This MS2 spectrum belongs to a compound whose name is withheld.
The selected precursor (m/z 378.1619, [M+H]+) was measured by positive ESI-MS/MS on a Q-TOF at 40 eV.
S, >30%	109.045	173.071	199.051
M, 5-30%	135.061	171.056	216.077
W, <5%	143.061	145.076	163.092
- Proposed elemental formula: C22H20FN3O2
- SMILES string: c1(CC2(NC(=O)c3cccc(Oc4cnccn4)c3)CCC2)cccc(F)c1
